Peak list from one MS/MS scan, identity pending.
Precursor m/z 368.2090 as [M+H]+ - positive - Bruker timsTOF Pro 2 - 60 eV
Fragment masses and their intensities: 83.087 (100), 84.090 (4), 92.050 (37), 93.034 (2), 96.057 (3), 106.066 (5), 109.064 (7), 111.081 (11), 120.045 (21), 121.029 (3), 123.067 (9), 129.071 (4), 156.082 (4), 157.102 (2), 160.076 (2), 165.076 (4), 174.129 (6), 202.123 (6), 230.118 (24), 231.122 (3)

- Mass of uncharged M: 367.2008
- From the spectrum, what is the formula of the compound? C20H25N5O2
- Which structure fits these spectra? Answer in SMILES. CN(C)c1ncncc1NC(=O)c1cccc(NC(=O)C2CCCCC2)c1
